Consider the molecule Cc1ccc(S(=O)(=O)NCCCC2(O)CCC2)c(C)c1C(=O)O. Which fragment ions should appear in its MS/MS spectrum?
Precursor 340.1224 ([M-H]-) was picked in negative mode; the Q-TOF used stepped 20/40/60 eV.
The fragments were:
above 30% of base peak: 184.044, 296.133, 340.123
5-30%: 78.974, 120.082, 268.102
below 5%: 79.981
Collision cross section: 172.6
